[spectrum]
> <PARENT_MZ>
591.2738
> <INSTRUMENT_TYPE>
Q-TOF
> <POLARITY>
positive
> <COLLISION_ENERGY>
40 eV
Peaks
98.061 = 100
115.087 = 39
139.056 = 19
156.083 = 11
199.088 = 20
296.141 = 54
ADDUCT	[2M+H]+
NEUTRAL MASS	295.1332
FORMULA	C14H18FN3O3
FRAGMENTS	296.141 C14H19FN3O3+; 115.087 C5H11N2O+; 98.061 C5H8NO+
NAME	1-[(3-fluoro-5-methoxyphenyl)methyl]-3-(1-methyl-5-oxopyrrolidin-3-yl)urea
SMILES	c1c(CNC(=O)NC2CC(=O)N(C)C2)cc(F)cc1OC
